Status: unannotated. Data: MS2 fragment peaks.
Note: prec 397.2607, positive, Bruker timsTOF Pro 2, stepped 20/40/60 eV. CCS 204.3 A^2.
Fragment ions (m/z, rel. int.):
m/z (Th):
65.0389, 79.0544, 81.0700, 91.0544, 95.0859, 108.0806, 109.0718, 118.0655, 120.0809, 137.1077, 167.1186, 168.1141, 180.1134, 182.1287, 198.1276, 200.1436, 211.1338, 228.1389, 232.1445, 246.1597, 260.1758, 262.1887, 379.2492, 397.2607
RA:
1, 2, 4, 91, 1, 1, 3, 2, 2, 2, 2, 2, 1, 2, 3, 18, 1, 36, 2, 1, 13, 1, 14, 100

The [M+H]+ assignment implies a neutral mass of 397.2607 - 1.0073 = 396.2534 Da.
Tolerance 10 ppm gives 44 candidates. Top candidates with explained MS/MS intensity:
C20H33FN4O3 -0.6 ppm, 80%
C23H32N4O2 +2.3 ppm, 99%
C18H33ClN8 +4.4 ppm, 87%
C16H29FN10O +6.2 ppm, 98%
Equal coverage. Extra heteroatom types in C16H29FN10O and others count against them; C23H32N4O2 stands (+2.3 ppm, RDBE 10).
Assign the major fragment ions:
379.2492 C23H31N4O+, loss of water (H2O)
260.1758 C15H22N3O+, loss of C8H11NO
228.1389 C15H18NO+, loss of C8H15N3O
200.1436 C14H18N+, loss of C9H15N3O2
198.1276 C14H16N+, loss of C9H17N3O2
91.0544 C7H7+, loss of C16H26N4O2; benzyl/tropylium
81.0700 C6H9+, loss of C17H24N4O2
Pieces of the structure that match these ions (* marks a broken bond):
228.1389 *C(=O)C12CCCC1CN(Cc1ccccc1)C2
200.1436 *C12CCCC1CN(Cc1ccccc1)C2
198.1276 *C12CCCC1CN(Cc1ccccc1)C2
91.0544 *Cc1ccccc1
Identified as c1cccc(CN2CC3CCCC3(C(=O)Nc3c(C)nn(CCOC)c3C)C2)c1 (molecular formula C23H32N4O2).
